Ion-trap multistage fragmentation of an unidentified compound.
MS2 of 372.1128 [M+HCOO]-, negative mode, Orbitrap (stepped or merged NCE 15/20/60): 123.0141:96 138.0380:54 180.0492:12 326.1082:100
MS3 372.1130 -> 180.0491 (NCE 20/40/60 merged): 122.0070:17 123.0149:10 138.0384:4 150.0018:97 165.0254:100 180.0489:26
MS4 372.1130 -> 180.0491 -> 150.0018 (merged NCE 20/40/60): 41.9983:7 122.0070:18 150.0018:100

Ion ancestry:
C17H18N5O3S- -(C8H8N4O2)-> C9H10NOS- -(C2H6)-> C7H4NOS-
What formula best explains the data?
C16H17N5OS
Which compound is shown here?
3-({IMIDAZO[1,2-A]PYRAZIN-3-YL}AMINO)-N-[4-(METHYLSULFANYL)PHENYL]PROPANAMIDE
Which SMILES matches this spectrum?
CSc1ccc(NC(=O)CCNc2cnc3cnccn23)cc1
